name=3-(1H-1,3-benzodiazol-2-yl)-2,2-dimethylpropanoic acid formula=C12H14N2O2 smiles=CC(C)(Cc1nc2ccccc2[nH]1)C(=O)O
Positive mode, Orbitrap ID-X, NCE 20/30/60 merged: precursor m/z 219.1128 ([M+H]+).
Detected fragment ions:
large (above 30% of base peak): m/z 219.1127 [C12H15N2O2+], 173.1073 [C11H13N2+], 201.1021 [C12H13N2O+], 158.0836 [C10H10N2+], 132.0679 [C8H8N2+]
medium (5-30%): m/z 131.0601 [C8H7N2+], 119.0601 [C7H7N2+], 92.0492, 157.0758 [C10H9N2+], 133.0757 [C8H9N2+], 55.0540 [C4H7+]
small (below 5%): m/z 145.0758 [C9H9N2+]
